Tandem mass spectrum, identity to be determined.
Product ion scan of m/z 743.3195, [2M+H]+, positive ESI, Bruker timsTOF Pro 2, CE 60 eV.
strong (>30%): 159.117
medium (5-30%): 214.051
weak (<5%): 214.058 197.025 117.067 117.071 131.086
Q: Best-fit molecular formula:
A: C21H25NO3S
Q: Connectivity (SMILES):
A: Cc1ccc(C(=O)NC(C)c2ccc3c(c2)CCCC3)cc1S(C)(=O)=O
Q: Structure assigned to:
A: 3-methanesulfonyl-4-methyl-N-[1-(5,6,7,8-tetrahydronaphthalen-2-yl)ethyl]benzamide
